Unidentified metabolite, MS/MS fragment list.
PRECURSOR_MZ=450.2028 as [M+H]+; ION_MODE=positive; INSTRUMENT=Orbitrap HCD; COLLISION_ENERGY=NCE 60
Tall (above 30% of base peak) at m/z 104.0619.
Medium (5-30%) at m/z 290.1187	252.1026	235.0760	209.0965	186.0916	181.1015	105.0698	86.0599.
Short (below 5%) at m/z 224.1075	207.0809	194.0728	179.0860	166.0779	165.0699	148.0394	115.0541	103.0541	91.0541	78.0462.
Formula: C25H27N3O5
Smiles: O=C1CCC(N2Cc3c(OCc4ccc(CN5CCOCC5)cc4)cccc3C2=O)C(=O)N1
Name: Iberdomide
